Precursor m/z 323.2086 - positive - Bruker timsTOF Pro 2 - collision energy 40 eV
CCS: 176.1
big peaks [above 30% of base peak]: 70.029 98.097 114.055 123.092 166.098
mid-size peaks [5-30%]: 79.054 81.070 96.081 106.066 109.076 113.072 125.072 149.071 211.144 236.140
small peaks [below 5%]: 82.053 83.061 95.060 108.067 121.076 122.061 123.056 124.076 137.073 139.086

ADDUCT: [M+H]+
FORMULA: C16H26N4O3
SMILES: c1(C2CCCCCN2C(=O)N2CCOCC2)noc(C(C)C)n1
